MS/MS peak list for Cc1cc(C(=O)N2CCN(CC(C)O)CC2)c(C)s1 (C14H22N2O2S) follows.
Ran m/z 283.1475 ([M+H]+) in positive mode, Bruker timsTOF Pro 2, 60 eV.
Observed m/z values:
data = [(67.0548, 3, "C5H7+"), (70.9956, 8), (77.0390, 31), (78.0467, 21, "C6H6+"), (85.0110, 5), (109.0116, 3, "C6H5S+"), (111.0268, 81, "C6H7S+"), (139.0220, 100, "C7H7OS+")]
